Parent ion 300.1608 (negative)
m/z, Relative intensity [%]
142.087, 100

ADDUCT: [M-H]-
CANDIDATE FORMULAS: C18H23NO3 (+0.9 ppm), C16H25F2NS (+1.7 ppm), C14H19N7O (+9.9 ppm); 17 CHNOPSFCl formulas within 10 ppm
FORMULA: C18H23NO3
SMILES: CC1(C(=O)O)CCCN(C(=O)Cc2ccc3c(c2)CCC3)C1
NAME: 1-[2-(2,3-dihydro-1H-inden-5-yl)acetyl]-3-methylpiperidine-3-carboxylic acid
INSTRUMENT: Bruker timsTOF Pro 2
COLLISION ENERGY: 40 eV
CCS: 191.8
